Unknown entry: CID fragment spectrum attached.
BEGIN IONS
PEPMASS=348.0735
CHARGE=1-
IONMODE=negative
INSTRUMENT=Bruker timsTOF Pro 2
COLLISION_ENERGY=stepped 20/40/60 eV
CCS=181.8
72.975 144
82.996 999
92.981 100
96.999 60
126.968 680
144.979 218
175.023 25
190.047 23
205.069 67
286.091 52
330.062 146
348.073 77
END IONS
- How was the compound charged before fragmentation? [M-H]-
- Losses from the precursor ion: H2O (water) to 330.062
- Which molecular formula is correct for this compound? C17H19NO3S2
- Propose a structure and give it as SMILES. COc1ccc(C(NC(=O)CS(=O)c2cccs2)C2CC2)cc1
